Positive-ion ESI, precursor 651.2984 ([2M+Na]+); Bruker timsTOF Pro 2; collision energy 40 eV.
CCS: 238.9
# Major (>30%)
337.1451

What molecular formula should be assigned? C17H19FN4O
Annotated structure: c1(C)oc2nc(CN(C)Cc3ccc(F)cc3)nc(N)c2c1C
